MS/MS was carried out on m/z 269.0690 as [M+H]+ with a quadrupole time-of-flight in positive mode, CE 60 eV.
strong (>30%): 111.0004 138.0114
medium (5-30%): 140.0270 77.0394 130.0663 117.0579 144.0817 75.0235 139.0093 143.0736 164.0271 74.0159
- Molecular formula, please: C12H13ClN2O3
- Translate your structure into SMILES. O=C(O)C(=O)NC1CCN(c2ccccc2Cl)C1
